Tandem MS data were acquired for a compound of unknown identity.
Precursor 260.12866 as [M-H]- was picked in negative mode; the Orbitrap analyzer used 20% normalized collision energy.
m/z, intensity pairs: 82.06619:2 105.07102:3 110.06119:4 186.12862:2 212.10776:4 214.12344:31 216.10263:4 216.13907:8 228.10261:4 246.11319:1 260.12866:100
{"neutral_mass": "261.1365", "precursor_ion": "C15H18NO3-", "fragments": "228.10261 C14H14NO2-, 216.13907 C14H18NO-, 216.10263 C13H14NO2-, 214.12344 C14H16NO-, 212.10776 C14H14NO-, 110.06119 C6H8NO-, 105.07102 C8H9-", "neutral_losses": "CO2 (carbon dioxide) to 216.13907, CH2O2 (formic acid (or H2O + CO)) to 214.12344", "formula": "C15H19NO3", "rdbe": "7", "groups": "carboxylic acid; amide; benzene ring; piperidine", "smiles": "Cc1cc(C)cc(C(=O)N2CCCCC2C(=O)O)c1", "name": "1-(3,5-DIMETHYLBENZOYL)PIPERIDINE-2-CARBOXYLIC ACID"}
